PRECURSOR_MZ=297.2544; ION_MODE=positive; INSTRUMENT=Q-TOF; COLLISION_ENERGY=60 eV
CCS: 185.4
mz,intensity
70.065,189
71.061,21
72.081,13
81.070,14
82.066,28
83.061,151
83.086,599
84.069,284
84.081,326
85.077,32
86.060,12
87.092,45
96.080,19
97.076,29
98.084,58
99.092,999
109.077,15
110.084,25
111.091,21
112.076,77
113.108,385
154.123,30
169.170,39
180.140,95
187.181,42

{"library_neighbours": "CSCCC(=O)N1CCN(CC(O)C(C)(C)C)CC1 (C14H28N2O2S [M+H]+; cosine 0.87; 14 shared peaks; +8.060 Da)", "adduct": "[M+H]+", "formula": "C17H32N2O2", "fragments": "180.140 C11H18NO+; 113.108 C6H13N2+; 99.092 C5H11N2+; 84.081 C5H10N+; 84.069 C4H8N2+; 83.086 C6H11+; 83.061 C4H7N2+; 70.065 C4H8N+", "smiles": "CC(C)(C)C(O)CN1CCN(C(=O)CC2CCCC2)CC1"}
